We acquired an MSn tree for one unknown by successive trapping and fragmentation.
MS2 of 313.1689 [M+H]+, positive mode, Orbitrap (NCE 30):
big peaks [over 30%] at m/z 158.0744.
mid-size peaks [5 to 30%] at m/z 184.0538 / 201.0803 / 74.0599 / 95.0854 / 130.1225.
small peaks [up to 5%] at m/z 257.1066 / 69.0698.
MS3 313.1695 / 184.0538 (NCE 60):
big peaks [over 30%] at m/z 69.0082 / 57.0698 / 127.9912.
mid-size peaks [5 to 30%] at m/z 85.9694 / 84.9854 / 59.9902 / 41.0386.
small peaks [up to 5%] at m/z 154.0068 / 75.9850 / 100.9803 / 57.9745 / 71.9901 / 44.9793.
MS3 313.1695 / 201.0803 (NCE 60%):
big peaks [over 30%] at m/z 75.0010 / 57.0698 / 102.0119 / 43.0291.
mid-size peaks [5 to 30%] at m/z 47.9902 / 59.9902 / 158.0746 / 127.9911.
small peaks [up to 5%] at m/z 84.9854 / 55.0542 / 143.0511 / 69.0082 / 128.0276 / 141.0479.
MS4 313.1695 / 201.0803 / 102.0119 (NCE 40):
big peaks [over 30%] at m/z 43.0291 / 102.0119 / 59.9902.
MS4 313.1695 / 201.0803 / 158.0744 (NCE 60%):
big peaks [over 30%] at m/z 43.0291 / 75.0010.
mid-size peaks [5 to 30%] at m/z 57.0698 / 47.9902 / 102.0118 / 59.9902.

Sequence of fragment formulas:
C14H25N4O2S+, minus C7H15NO gives C7H10N3OS+
C14H25N4O2S+, minus C7H12O gives C7H13N4OS+, minus C5H9NO gives C2H4N3S+
C14H25N4O2S+, minus C7H12O gives C7H13N4OS+, minus CHNO gives C6H12N3S+
formula	C14H24N4O2S
smiles	CC1(C)CC(NC(=O)Nc2nnc(C(C)(C)C)s2)CCO1
